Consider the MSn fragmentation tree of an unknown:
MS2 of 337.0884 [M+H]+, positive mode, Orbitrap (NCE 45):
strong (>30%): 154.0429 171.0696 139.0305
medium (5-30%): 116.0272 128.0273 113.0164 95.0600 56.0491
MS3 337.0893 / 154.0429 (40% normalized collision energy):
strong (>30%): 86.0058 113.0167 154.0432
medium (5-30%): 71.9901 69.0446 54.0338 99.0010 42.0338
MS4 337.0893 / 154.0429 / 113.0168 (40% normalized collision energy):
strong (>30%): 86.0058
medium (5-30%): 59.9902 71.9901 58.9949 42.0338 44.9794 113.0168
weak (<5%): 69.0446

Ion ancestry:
C15H18ClN4OS+, minus C9H10ClNO gives C6H8N3S+, minus C2H3N gives C4H5N2S+
Which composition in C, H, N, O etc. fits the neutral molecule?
C15H17ClN4OS
Inferred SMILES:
Cc1nnc(N2CC(NC(=O)CCc3cccc(Cl)c3)C2)s1
